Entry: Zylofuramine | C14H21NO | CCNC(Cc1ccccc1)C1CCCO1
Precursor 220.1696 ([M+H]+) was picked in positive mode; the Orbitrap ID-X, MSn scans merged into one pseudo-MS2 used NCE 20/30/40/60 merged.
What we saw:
MEDIUM	71.049, 128.062, 129.070, 157.101, 175.112
TALL	65.039, 91.054, 220.170
